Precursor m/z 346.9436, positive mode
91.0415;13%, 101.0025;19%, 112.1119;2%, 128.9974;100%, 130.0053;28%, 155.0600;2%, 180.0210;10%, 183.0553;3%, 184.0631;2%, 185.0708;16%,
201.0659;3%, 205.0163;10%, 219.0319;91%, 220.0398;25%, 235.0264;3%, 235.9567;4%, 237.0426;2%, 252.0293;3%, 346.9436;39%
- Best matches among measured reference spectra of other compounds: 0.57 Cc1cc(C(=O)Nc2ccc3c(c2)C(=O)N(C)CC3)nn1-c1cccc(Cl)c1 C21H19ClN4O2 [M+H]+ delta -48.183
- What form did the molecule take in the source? [M+H]+
- Deduce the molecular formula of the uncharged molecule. C11H8ClIN2O
- Best-matching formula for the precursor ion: C11H9ClIN2O+
- Which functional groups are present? pyridine, aryl chloride
- Structure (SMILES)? n1c(I)ccc(Oc2ccnc(Cl)c2)c1C
- Instrument: Orbitrap ID-X
- Energy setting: NCE 45%
